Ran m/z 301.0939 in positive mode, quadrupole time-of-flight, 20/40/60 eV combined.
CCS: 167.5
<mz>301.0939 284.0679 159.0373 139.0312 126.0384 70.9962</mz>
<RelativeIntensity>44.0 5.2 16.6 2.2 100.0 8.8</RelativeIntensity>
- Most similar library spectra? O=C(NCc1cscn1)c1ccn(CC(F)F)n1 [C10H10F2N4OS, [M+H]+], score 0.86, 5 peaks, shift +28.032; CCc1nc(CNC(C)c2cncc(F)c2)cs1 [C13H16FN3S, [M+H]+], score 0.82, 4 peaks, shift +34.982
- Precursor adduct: [M+H]+
- What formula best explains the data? C12H14F2N4OS
- Annotated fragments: 284.0679 C12H12F2N3OS+; 159.0373 C6H5F2N2O+
- What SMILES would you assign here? CCc1nc(CNC(=O)c2ccn(CC(F)F)n2)cs1
